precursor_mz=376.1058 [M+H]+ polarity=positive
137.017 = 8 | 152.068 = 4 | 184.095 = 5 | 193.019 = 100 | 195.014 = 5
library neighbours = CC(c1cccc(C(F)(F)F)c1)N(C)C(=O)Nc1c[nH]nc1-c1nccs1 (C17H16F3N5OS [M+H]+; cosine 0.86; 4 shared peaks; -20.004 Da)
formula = C14H16F3N5O2S
fragments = 184.095 C7H13F3NO+; 152.068 C6H9F3N+
smiles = c1cnc(-c2n[nH]cc2NC(=O)N2CCC(OC)(C(F)(F)F)CC2)s1
instrument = Bruker timsTOF Pro 2
collision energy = 40 eV
ccs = 181.8
